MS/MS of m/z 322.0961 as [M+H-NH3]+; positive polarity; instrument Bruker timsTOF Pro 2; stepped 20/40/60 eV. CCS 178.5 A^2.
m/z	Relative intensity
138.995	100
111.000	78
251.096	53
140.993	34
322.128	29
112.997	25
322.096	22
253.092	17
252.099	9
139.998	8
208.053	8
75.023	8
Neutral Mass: 338.1146
Candidate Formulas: C15H19ClN4O3 (+2.4 ppm), C13H15F5N4O (-3.6 ppm), C15H27ClO2S2 (+3.8 ppm), C18H17F3O3 (+7.1 ppm); 76 CHNOPSFCl formulas within 10 ppm
Formula: C15H19ClN4O3
Smiles: C(=O)(c1cccc(Cl)c1)N1CCN(C(C)C(=O)NC(N)=O)CC1
